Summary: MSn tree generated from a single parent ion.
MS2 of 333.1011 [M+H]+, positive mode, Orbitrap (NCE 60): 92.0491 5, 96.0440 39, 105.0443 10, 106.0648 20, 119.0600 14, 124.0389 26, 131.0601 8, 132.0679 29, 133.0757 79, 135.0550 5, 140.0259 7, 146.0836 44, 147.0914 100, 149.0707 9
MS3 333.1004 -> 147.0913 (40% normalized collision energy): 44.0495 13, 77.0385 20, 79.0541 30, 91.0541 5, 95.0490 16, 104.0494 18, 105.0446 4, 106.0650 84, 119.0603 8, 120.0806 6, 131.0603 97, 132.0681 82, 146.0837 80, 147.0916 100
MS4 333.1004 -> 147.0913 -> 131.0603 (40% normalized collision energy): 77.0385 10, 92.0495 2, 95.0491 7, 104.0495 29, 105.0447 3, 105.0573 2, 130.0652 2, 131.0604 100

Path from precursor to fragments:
C15H17N4O3S+ -(C6H6N2O3S)-> C9H11N2+ -(CH4)-> C8H7N2+
1. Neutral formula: C15H16N4O3S
2. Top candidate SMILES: CN1c2ccccc2N(CCNC(=O)c2ccccn2)S1(=O)=O
